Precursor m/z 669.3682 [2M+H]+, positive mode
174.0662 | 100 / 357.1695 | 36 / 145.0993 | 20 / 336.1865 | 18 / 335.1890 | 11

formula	C20H22N4O
precursor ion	C40H45N8O2+
rdbe	12
smiles	Cn1ncc(C(=O)NCC2(Cc3ccccc3)CC2)c1-n1cccc1
instrument	Bruker timsTOF Pro 2
collision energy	40 eV
ccs	248.5
